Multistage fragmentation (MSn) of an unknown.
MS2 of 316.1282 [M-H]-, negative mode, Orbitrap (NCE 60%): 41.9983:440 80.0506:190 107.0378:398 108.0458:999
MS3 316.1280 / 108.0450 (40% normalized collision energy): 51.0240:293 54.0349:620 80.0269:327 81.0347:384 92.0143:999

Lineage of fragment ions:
C14H17F3N3O2-, minus C8H11F3N2O gives C6H6NO-
formula: C14H18F3N3O2
smiles: Cn1cc(C(=O)NC2CCN(CC(F)(F)F)CC2)ccc1=O
